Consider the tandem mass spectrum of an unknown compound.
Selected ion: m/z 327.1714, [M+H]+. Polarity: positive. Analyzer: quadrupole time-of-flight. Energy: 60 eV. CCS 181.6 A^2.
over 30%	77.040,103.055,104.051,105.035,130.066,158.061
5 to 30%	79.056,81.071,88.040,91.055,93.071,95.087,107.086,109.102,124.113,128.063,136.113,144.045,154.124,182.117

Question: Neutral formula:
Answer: C19H22N2O3
Question: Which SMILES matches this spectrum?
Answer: O=C(O)C1CC2CCCCC2N1Cc1cc(-c2ccccc2)no1
